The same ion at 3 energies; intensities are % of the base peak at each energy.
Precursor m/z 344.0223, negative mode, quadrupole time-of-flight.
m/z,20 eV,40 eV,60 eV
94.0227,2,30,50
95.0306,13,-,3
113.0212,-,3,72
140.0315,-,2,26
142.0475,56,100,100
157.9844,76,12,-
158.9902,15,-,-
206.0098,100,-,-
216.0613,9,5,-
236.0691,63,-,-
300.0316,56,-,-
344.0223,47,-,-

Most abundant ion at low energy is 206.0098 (C7H6F2NO2S-); at high energy it is 142.0475 (C7H6F2N-).
{"adduct": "[M-H]-", "fragments": "300.0316 C13H9F3NO2S-; 206.0098 C7H6F2NO2S-; 157.9844 C6H3FO2S-; 142.0475 C7H6F2N-; 140.0315 C7H4F2N-; 113.0212 C6H3F2-; 95.0306 C6H4F-; 94.0227 C6H3F-", "formula": "C14H10F3NO4S", "smiles": "CN(c1ccc(F)c(F)c1)S(=O)(=O)c1cc(C(=O)O)ccc1F", "name": "3-[(3,4-difluorophenyl)(methyl)sulfamoyl]-4-fluorobenzoic acid"}
